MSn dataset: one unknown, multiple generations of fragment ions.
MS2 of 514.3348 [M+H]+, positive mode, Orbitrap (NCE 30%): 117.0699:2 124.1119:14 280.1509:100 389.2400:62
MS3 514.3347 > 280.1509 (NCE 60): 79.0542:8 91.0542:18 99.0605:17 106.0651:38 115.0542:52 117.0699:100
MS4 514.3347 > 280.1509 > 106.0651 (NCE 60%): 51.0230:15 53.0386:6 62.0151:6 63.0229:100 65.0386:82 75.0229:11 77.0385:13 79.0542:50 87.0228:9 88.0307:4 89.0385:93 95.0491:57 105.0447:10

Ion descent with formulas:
C29H42F2N5O+ -(C13H22N4)-> C16H20F2NO+ -(C9H12F2O)-> C7H8N+
Suggest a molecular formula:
C29H41F2N5O
Class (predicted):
Alkaloids and derivatives > Tropane alkaloids
SMILES:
Cc1nnc(C(C)C)n1C1CC2CCC(C1)N2CCC(NC(=O)C1CCC(F)(F)CC1)c1ccccc1
What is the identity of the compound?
Maraviroc
